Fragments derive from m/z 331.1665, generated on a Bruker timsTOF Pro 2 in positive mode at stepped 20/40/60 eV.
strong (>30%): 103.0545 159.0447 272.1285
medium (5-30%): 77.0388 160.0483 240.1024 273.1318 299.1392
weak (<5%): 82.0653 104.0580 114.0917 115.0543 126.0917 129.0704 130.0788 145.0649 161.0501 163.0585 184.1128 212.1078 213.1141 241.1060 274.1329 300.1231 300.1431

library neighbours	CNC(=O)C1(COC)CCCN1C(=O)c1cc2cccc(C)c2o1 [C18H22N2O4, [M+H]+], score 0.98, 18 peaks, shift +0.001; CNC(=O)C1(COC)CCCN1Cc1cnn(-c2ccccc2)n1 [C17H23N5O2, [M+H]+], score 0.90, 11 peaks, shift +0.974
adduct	[M+H]+
neutral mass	330.1580
formula	C18H22N2O4
precursor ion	C18H23N2O4+
fragments	300.1231 C17H18NO4+; 299.1392 C17H19N2O3+; 272.1285 C16H18NO3+; 240.1024 C15H14NO2+; 212.1078 C14H14NO+; 159.0447 C10H7O2+; 103.0545 C8H7+; 77.0388 C6H5+
neutral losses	CH5N (methylamine) to 300.1231; CH4O (methanol) to 299.1392
groups	amide; methoxy; benzene ring; pyrrolidine; furan
smiles	CNC(=O)C1(COC)CCCN1C(=O)c1cc2cc(C)ccc2o1
